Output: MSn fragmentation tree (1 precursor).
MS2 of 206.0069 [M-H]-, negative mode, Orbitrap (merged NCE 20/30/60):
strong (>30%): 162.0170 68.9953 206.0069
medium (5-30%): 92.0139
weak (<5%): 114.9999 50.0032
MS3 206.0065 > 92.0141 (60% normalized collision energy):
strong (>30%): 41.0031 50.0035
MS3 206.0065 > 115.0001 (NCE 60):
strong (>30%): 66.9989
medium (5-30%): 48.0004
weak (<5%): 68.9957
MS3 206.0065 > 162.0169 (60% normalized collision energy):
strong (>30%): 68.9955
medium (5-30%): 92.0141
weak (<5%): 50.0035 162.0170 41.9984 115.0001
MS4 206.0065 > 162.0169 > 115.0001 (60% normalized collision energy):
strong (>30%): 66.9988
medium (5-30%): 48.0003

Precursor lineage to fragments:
C7H3F3NO3- -(C2HF3O2)-> C5H2NO-
C7H3F3NO3- -(CO2)-> C6H3F3NO- -(CH2FN)-> C5HF2O-
What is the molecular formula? C7H4F3NO3. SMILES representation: O=C(O)c1ccc(C(F)(F)F)[nH]c1=O.
